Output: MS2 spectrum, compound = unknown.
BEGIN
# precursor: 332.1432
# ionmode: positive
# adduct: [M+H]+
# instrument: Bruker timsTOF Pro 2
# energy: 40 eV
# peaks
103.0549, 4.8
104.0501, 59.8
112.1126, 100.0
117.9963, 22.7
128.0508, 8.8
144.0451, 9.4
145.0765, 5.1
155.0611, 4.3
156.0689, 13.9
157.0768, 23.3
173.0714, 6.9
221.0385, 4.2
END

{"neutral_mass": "331.1354", "formula": "C17H21N3O2S", "smiles": "CC1CCN(S(=O)(=O)c2cnc(-c3ccccc3)nc2)C(C)C1"}
